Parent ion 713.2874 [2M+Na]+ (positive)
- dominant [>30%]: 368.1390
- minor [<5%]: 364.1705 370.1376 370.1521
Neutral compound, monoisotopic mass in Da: 345.1489. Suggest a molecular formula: C18H20FN3O3. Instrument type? Bruker timsTOF Pro 2. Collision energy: 20 eV. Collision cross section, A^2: 253.9.
